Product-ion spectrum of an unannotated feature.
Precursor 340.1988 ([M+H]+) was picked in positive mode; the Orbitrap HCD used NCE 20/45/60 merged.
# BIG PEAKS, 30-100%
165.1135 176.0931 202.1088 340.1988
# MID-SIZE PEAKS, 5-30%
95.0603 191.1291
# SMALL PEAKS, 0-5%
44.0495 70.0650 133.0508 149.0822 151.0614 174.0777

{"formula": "C16H21N9", "smiles": "N(C)(C)c1cc(N2CCN(c3ncnc4c3cnn4C)CC2)ncn1"}
